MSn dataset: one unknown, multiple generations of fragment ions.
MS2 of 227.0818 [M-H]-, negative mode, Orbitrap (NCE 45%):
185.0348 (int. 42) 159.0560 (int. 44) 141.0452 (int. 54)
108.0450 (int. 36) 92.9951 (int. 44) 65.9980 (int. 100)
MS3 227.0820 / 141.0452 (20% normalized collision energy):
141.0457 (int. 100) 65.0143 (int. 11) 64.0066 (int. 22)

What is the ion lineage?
C13H11N2O2-, minus C4H6O2 gives C9H5N2-
FORMULA	C13H12N2O2
SMILES	O=C(O)c1cnn(-c2ccccc2)c1C1CC1
NAME	5-cyclopropyl-1-phenyl-1H-pyrazole-4-carboxylic acid
